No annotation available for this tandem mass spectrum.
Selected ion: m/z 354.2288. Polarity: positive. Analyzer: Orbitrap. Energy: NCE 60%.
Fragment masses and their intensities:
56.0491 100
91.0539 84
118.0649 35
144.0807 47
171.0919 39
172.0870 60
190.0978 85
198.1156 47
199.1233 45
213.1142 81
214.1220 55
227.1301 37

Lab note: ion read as [M+H]+, so M = 354.2288 - 1.0073 = 353.2215 Da.
5 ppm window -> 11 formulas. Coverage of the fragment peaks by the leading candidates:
C20H27N5O -0.1 ppm, 100%
C12H31N7O3S +1.7 ppm, 45%
C17H28FN5O2 -3.3 ppm, 72%
C19H31NO5 +3.7 ppm, 42%
C18H32N3O2P -4.8 ppm, 72%
On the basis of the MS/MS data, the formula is C20H27N5O (-0.1 ppm; 10 rings and double bonds).
The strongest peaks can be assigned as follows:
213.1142 C12H13N4+, loss of C8H15NO
172.0870 C10H10N3+, loss of C10H18N2O
171.0919 C11H11N2+, loss of C9H17N3O
91.0539 C7H7+, loss of C13H21N5O; benzyl/tropylium
56.0491 C3H6N+, loss of C17H22N4O
Fragment-to-structure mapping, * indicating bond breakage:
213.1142 *N1CCn2c(Cc3ccccc3)nnc2C1
91.0539 *Cc1ccccc1
Spectrum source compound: C1CCCC(C)N1C(=O)CN1CCn2c(Cc3ccccc3)nnc2C1, C20H27N5O.
